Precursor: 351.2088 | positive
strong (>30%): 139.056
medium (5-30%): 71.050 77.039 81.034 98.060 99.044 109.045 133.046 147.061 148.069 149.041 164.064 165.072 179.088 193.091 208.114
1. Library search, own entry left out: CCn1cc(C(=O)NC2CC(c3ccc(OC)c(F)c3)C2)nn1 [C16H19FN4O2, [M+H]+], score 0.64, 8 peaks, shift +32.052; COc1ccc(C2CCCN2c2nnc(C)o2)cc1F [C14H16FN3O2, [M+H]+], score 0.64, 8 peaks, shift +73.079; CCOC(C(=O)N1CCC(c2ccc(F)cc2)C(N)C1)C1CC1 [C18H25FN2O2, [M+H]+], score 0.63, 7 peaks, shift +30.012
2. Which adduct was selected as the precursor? [M+H]+
3. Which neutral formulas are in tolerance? C19H27FN2O3 (+2.7 ppm), C22H26N2O2 (+6.0 ppm), C12H24F2N8O2 (+7.1 ppm), C17H27ClN6 (+8.4 ppm), C18H35ClO2S (-8.9 ppm); 34 CHNOPSFCl formulas within 10 ppm
4. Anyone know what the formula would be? C19H27FN2O3
5. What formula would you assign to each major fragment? 208.114 C12H15FNO+; 179.088 C11H12FO+; 165.072 C10H10FO+; 164.064 C10H9FO+; 139.056 C8H8FO+; 109.045 C7H6F+; 99.044 C5H7O2+; 98.060 C5H8NO+
6. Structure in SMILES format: CCOC1CC(C(=O)NC2CNCCC2c2ccc(OC)c(F)c2)C1
7. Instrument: Bruker timsTOF Pro 2
8. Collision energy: 60 eV
9. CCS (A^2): 179.6
